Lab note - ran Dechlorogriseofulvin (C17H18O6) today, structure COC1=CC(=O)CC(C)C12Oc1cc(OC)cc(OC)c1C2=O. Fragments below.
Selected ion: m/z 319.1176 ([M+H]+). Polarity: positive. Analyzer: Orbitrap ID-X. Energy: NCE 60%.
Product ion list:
<peaks>
<p mz="69.0332" intensity="1.00"/>
<p mz="181.0495" intensity="0.65"/>
<p mz="165.0546" intensity="0.58"/>
<p mz="138.0310" intensity="0.24"/>
<p mz="190.0623" intensity="0.22"/>
<p mz="122.0358" intensity="0.21"/>
<p mz="166.0262" intensity="0.16"/>
<p mz="95.0488" intensity="0.13"/>
</peaks>
